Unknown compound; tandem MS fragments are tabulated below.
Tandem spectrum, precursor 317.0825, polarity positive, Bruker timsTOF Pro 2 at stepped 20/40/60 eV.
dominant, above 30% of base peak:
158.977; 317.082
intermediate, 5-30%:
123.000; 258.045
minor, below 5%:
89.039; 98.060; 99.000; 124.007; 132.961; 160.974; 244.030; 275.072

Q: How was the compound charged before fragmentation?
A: [M+H]+
Q: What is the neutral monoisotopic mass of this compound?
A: 316.0745
Q: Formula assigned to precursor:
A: C14H19Cl2N2O2+
Q: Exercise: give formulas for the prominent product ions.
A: 275.072 C12H17Cl2N2O+; 258.045 C12H14Cl2NO+; 158.977 C7H5Cl2+; 124.007 C7H5Cl+; 123.000 C7H4Cl+
Q: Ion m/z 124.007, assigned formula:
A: C7H5Cl+
Q: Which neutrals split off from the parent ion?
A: C2H2O (ketene) to 275.072
Q: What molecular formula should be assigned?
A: C14H18Cl2N2O2
Q: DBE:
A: 6
Q: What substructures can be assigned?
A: amide; tertiary amine; benzene ring; morpholine; aryl chloride
Q: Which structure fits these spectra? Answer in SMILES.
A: CC(=O)NCC1CN(Cc2cccc(Cl)c2Cl)CCO1
